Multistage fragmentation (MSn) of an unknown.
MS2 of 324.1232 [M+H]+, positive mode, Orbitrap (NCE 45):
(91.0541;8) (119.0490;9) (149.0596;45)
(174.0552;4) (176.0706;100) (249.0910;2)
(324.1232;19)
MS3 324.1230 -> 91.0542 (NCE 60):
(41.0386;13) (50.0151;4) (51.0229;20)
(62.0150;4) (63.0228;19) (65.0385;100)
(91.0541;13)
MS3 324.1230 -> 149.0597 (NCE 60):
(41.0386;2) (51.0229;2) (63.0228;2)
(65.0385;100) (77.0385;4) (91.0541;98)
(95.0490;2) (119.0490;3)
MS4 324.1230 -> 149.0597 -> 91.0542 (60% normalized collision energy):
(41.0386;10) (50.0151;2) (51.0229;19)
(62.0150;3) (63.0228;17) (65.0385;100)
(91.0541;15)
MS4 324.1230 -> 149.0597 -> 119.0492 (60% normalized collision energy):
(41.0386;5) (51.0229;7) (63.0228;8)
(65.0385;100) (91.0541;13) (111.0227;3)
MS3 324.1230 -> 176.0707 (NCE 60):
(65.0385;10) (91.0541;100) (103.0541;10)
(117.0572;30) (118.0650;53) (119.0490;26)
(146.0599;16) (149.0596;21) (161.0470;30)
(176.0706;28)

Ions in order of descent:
C19H18NO4+ -(C12H11NO4)-> C7H7+
C19H18NO4+ -(C10H9NO2)-> C9H9O2+ -(C2H2O2)-> C7H7+
C19H18NO4+ -(C10H9NO2)-> C9H9O2+ -(CH2O)-> C8H7O+
C19H18NO4+ -(C9H8O2)-> C10H10NO2+
What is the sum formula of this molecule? C19H17NO4. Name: (S)-Stylopine. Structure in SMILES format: c1cc2c(c3c1CC1c4cc5c(cc4CCN1C3)OCO5)OCO2.
